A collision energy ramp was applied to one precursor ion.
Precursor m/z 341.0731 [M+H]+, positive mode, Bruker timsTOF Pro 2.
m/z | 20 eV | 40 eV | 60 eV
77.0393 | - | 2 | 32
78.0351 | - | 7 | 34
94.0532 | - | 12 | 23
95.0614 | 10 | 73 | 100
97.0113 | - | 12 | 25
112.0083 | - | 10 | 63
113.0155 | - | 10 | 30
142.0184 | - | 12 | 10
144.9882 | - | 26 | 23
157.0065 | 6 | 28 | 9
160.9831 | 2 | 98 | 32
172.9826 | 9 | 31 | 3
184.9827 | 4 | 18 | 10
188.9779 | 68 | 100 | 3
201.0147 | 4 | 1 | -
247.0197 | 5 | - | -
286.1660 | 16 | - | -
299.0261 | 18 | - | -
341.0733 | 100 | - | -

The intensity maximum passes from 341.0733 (C15H18ClN2O3S+) at low energy to 95.0614 (C5H7N2+) at high energy.
- Write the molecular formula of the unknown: C15H17ClN2O3S
- Inferred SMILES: CCCOc1cc(C)c(Cl)cc1S(=O)(=O)Nc1ccccn1
